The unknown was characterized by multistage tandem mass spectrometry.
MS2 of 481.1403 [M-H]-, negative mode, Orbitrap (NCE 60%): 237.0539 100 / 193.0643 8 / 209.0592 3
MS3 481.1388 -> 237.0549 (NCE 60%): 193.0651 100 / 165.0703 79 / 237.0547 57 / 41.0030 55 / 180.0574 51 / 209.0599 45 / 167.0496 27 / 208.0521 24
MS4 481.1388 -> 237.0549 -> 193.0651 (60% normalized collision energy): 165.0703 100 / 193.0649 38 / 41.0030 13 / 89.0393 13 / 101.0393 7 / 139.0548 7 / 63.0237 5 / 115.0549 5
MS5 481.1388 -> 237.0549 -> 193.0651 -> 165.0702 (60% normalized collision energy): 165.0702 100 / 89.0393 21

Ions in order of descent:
C28H21N2O6- -(C13H12N2O3)-> C15H9O3- -(CO2)-> C14H9O- -(CO)-> C13H9-
Formula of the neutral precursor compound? C28H22N2O6. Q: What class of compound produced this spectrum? Phenylpropanoids and polyketides > Neoflavonoids > Neoflavones. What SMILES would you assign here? O=C(COc1ccc2c(-c3ccccc3)cc(=O)oc2c1)NC(Cc1c[nH]c2ccccc12)C(=O)O.
